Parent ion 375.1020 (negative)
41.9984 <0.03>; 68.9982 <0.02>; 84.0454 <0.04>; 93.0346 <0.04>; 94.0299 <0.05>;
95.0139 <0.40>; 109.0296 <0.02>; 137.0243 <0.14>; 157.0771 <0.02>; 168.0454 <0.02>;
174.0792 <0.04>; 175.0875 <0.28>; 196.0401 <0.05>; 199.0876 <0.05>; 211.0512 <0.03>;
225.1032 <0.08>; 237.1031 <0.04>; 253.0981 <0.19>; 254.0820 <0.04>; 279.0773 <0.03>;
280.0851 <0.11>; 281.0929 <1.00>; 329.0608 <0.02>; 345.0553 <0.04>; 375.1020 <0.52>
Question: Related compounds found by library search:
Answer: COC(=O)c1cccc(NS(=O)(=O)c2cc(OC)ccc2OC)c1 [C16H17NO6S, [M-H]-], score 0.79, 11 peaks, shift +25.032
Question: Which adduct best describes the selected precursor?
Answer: [M-H]-
Question: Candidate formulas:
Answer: C18H20N2O5S (0.0 ppm), C14H24F3O4PS (+2.1 ppm), C19H22ClN2O2P (-3.9 ppm), C18H23ClF2O2S (+4.6 ppm); 71 CHNOPSFCl formulas within 5 ppm
Question: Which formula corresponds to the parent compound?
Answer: C18H20N2O5S
Question: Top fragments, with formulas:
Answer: 345.0553 C16H13N2O5S-; 175.0875 C10H11N2O-; 174.0792 C10H10N2O-; 93.0346 C6H5O-; 84.0454 C4H6NO-
Question: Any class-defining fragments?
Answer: 41.9984 = cyanate
Question: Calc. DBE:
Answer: 10
Question: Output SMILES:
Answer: COc1ccc(OC)c(S(=O)(=O)Nc2cccc(N3CCCC3=O)c2)c1
Question: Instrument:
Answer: Orbitrap ID-X, MSn scans merged into one pseudo-MS2
Question: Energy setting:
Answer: NCE 20/40/45/60 merged
